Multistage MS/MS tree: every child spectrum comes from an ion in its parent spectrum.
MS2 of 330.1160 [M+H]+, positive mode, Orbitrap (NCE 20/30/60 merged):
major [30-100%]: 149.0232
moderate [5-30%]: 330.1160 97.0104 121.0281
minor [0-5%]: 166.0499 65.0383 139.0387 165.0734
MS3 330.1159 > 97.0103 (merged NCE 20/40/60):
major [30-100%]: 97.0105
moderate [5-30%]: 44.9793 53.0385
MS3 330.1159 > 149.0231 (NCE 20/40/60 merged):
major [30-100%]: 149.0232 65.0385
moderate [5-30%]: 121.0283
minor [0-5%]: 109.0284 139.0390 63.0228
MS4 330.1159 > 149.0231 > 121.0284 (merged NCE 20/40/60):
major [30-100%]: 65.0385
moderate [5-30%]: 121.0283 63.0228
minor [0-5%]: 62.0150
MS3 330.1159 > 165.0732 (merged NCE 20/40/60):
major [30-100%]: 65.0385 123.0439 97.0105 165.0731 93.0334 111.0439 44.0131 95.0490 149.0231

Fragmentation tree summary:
C18H20NO3S+ -(C13H15NO3)-> C5H5S+
C18H20NO3S+ -(C10H15NS)-> C8H5O3+ -(CO)-> C7H5O2+
C18H20NO3S+ -(C8H7NO3)-> C10H13S+
Anyone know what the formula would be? C18H19NO3S. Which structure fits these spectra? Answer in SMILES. O=C(NCC1(c2ccsc2)CCCC1)c1ccc2c(c1)OCO2.
